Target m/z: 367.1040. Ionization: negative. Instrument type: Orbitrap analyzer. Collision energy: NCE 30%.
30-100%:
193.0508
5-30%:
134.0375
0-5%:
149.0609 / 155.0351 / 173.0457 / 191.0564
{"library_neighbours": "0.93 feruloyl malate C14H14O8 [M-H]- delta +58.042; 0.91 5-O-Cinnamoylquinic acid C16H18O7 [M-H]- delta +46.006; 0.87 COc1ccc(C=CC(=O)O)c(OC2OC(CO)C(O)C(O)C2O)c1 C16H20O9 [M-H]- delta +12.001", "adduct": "[M-H]-", "candidate_formulas": "C17H20O9 (+1.5 ppm), C15H22F2O6S (+2.1 ppm), C17H22FN2O2PS (-3.0 ppm); 63 CHNOPSFCl formulas within 5 ppm", "formula": "C17H20O9", "fragments": "193.0508 C10H9O4-, 173.0457 C7H9O5-, 149.0609 C9H9O2-, 134.0375 C8H6O2-", "np_class": "Shikimates and Phenylpropanoids > Phenylpropanoids (C6-C3)", "smiles": "COc1cc(C=CC(=O)OC2CC(O)(C(=O)O)CC(O)C2O)ccc1O", "name": "3-Feruloylquinic acid", "reported_from": "Coffea canephora, Artemisia annua, Prunus cerasus, Prunus avium, among others"}
